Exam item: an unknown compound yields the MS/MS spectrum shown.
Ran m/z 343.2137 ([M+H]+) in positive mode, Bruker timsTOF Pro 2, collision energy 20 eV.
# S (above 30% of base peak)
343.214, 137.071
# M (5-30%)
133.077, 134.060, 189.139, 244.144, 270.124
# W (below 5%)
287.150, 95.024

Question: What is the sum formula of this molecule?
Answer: C19H26N4O2
Question: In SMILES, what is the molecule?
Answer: CCC(C)NC(=O)c1ccc(NC(=O)c2ccn(C(C)C)n2)c(C)c1
Question: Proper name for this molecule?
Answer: N-{4-[(butan-2-yl)carbamoyl]-2-methylphenyl}-1-(propan-2-yl)-1H-pyrazole-3-carboxamide
